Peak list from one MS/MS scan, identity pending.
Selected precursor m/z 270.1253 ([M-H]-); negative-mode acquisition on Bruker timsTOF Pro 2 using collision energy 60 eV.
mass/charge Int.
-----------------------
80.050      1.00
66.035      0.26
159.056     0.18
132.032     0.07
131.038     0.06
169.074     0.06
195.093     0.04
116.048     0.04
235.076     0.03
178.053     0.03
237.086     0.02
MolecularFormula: C15H17N3O2. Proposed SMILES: O=C(NC)c1cc(C)ccc1NC(=O)c1cccn1C.
